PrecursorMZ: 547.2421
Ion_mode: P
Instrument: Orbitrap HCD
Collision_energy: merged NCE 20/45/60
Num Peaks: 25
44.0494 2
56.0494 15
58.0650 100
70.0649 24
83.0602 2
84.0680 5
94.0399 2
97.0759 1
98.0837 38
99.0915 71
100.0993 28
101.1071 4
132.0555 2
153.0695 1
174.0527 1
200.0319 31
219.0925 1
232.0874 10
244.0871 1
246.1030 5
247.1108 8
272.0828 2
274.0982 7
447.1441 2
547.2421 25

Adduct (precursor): [M+H]+. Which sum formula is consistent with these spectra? C30H29F3N6O. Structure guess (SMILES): CCc1ccc(C(=O)Nc2cc(CN3CCN(C)CC3)cc(C(F)(F)F)c2)cc1C#Cc1cnc2ccnn2c1.
